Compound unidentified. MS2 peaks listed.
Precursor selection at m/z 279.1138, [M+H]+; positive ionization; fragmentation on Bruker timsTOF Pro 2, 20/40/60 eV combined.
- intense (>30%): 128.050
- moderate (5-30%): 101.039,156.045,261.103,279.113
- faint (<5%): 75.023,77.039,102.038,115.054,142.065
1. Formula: C17H14N2O2
2. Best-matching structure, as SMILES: c1ccc(OC)c(NC(=O)c2nccc3ccccc23)c1
